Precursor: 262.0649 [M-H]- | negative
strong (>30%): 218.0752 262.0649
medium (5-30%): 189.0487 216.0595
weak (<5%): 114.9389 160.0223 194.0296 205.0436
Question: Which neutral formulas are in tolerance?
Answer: C10H15FNO4P (-0.4 ppm), C7H13F4N3OS (+2.4 ppm), C12H13N3O2S (-2.6 ppm), C7H16F2NO5P (-4.7 ppm); 15 CHNOPSFCl formulas within 5 ppm
Question: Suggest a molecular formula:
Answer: C12H13N3O2S
Question: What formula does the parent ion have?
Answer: C12H12N3O2S-
Question: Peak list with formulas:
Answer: 218.0752 C11H12N3S-, 216.0595 C11H10N3S-, 189.0487 C10H9N2S-, 160.0223 C9H6NS-
Question: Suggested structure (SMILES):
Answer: c12ncnc(NCC(=O)O)c1c1c(s2)CCCC1
Question: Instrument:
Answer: Orbitrap ID-X
Question: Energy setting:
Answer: NCE 20%
